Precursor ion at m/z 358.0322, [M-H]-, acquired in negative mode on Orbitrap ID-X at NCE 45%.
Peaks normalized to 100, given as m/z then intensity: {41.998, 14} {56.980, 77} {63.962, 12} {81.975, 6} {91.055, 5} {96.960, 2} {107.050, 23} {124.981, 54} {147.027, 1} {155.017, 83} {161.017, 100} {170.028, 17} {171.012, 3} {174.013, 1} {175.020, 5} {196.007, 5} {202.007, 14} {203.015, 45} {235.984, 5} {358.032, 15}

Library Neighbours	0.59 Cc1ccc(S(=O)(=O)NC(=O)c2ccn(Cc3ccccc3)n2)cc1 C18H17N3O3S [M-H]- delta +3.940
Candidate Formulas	C13H17ClF3NOS2 (+0.7 ppm), C16H13N3O3S2 (-1.0 ppm), C12H17F3NO2PS2 (+1.2 ppm), C8H10Cl2F3N9 (+1.8 ppm), C18H14ClNO3S (+3.3 ppm); 65 CHNOPSFCl formulas within 5 ppm
Formula	C16H13N3O3S2
Fragments	170.028 C7H8NO2S-; 161.017 C8H5N2S-; 155.017 C7H7O2S-; 124.981 C4HN2OS-; 41.998 CNO-
Diagnostic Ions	41.998 = cyanate
Smiles	Cc1ccc(S(=O)(=O)NC(=O)c2csc(-c3ccccn3)n2)cc1
